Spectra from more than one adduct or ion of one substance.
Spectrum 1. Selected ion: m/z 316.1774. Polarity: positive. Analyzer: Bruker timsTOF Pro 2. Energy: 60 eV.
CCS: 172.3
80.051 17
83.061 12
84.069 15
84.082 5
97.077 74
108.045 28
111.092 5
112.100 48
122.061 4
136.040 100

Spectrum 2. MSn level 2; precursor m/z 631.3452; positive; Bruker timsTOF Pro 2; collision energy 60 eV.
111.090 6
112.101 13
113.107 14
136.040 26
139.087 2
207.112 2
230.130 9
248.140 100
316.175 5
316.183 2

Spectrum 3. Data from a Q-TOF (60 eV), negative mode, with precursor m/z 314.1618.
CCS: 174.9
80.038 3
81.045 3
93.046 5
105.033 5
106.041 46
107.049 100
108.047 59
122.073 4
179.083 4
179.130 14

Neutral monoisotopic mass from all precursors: 315.1701 from 316.1774 as [M+H]+; 315.1690 from 631.3452 as [2M+H]+; 315.1691 from 314.1618 as [M-H]-.
formula: C16H21N5O2
fragments: from the [M+H]+ precursor, 136.040 C7H6NO2+, 112.100 C6H12N2+, 108.045 C6H6NO+, 97.077 C5H9N2+, 80.051 C5H6N+
smiles: CCN1CCN(C(=O)c2ccc(C)[nH]c2=O)CC1c1ncc[nH]1
